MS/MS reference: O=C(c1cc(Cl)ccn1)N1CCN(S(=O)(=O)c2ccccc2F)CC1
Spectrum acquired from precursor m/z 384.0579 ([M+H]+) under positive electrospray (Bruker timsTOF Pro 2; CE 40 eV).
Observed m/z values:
68.050=6 <C4H6N+> / 84.068=5 <C4H8N2+> / 111.995=100 <C5H3ClN+> / 139.990=40 <C6H3ClNO+> / 157.017=10 <C6H6ClN2O+> / 158.992=6 <C6H4FO2S+> / 170.024=12 / 183.033=14 / 384.058=7 <C16H16ClFN3O3S+>
Collision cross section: 178.9
